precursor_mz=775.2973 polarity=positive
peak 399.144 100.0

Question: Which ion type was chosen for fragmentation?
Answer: [2M+Na]+
Question: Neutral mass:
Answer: 376.1535
Question: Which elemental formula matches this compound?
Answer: C21H20N4O3
Question: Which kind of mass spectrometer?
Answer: Bruker timsTOF Pro 2
Question: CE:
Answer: 40 eV
Question: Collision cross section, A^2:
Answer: 271.0
